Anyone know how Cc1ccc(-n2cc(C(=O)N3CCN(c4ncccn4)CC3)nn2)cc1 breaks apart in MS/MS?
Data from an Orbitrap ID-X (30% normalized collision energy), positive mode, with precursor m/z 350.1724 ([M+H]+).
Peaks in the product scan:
96.0552[2] 122.0708[16] 148.0864[4] 149.0818[5] 158.0596[30]
158.0959[52] 160.0752[100] 163.0975[24] 165.0767[5] 165.1131[6]
191.0923[3]
